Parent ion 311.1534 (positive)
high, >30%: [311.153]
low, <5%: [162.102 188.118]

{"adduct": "[M+H]+", "neutral_mass": "310.1463", "candidate_formulas": "C14H22N4O2S (-0.7 ppm), C14H28ClO3P (-1.1 ppm), C12H16F2N8 (-1.5 ppm); 14 CHNOPSFCl formulas within 5 ppm", "formula": "C14H22N4O2S", "smiles": "O=S(C)(=O)N(C)CC1CN(c2ncnc3c2CCCC3)C1", "instrument": "Orbitrap ID-X", "collision_energy": "NCE 20"}
